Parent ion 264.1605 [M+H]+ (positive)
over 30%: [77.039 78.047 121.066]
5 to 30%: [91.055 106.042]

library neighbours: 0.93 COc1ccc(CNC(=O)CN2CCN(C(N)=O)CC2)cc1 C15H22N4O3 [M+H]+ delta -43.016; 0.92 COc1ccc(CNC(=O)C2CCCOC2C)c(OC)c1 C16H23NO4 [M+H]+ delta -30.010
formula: C15H21NO3
fragments: 121.066 C8H9O+; 106.042 C7H6O+; 91.055 C7H7+; 78.047 C6H6+; 77.039 C6H5+
smiles: COc1ccc(CN(C)C(=O)C2OCCC2C)cc1
instrument: Bruker timsTOF Pro 2
collision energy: 60 eV
